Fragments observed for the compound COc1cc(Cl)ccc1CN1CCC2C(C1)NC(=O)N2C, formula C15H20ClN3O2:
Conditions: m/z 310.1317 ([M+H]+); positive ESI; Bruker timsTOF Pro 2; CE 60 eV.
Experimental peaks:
ABUNDANT, above 30% of base peak	125.0158 [C7H6Cl+]
LESS ABUNDANT, 5-30%	89.0393 [C7H5+], 99.0001 [C5H4Cl+], 155.0267 [C8H8ClO+]
